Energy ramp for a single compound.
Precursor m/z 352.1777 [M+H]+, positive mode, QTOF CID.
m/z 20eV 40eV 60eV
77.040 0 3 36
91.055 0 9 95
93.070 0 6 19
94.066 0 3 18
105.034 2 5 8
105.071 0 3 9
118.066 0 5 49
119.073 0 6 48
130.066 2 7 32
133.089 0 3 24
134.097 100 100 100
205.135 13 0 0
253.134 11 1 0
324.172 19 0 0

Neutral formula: C19H21N5O2. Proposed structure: CN(C)c1cccc(CNC(=O)CCn2nnc3ccccc3c2=O)c1.
